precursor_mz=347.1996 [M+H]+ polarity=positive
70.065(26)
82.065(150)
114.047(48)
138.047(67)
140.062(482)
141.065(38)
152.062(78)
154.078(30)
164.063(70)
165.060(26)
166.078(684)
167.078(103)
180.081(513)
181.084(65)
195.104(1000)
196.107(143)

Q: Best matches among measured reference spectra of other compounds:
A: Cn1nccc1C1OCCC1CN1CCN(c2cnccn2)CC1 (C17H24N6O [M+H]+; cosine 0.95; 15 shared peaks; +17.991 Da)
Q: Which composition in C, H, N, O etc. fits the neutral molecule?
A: C17H23FN6O
Q: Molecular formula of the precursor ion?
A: C17H24FN6O+
Q: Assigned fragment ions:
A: 195.104 C9H12FN4+; 166.078 C8H9FN3+; 164.063 C8H7FN3+; 152.062 C7H7FN3+; 140.062 C6H7FN3+; 138.047 C6H5FN3+; 114.047 C4H5FN3+; 82.065 C5H8N+
Q: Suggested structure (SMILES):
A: Cn1nccc1C1OCCC1CN1CCN(c2ncc(F)cn2)CC1
Q: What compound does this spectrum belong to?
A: 5-fluoro-2-(4-{[(2R,3S)-2-(1-methyl-1H-pyrazol-5-yl)oxolan-3-yl]methyl}piperazin-1-yl)pyrimidine
Q: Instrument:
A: Bruker timsTOF Pro 2
Q: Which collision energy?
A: 40 eV
Q: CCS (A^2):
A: 179.1
